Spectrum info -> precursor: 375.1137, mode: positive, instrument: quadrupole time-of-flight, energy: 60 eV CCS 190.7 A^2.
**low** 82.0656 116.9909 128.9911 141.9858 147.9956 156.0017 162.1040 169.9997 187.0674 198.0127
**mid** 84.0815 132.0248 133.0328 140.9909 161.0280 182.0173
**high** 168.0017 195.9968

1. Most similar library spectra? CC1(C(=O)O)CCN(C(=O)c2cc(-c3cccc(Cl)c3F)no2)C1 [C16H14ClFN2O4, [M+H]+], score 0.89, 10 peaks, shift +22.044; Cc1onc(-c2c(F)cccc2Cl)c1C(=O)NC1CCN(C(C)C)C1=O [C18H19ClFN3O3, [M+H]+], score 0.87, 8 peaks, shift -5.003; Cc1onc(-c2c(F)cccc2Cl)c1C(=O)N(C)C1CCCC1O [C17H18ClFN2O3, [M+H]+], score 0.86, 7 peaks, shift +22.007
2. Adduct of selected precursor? [M+H]+
3. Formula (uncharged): C17H16ClFN6O
4. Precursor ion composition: C17H17ClFN6O+
5. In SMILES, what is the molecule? C1CCC(Cn2ccnc2)N1C(=O)c1cn(-c2cccc(Cl)c2F)nn1
6. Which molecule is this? 1-(3-chloro-2-fluorophenyl)-4-{2-[(1H-imidazol-1-yl)methyl]pyrrolidine-1-carbonyl}-1H-1,2,3-triazole
